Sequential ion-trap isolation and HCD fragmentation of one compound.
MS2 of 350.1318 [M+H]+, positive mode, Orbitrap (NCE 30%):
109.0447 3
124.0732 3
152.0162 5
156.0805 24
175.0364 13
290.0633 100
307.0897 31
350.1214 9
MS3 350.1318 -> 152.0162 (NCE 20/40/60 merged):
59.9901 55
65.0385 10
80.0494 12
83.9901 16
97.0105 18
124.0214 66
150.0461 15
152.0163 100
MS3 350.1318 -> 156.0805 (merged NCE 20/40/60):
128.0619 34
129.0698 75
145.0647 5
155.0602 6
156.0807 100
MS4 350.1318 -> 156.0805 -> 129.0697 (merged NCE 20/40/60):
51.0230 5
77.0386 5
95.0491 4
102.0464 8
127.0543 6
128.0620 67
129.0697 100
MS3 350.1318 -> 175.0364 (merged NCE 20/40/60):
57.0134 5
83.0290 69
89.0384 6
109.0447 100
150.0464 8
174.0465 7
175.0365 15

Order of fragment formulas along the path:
C20H20N3OS+ -(C13H14N2)-> C7H6NOS+
C20H20N3OS+ -(C9H10N2OS)-> C11H10N+ -(CHN)-> C10H9+
{"formula": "C20H19N3OS", "smiles": "CN1CCc2c(sc3c2C(=O)NC(c2ccc4ccccc4c2)N3)C1"}
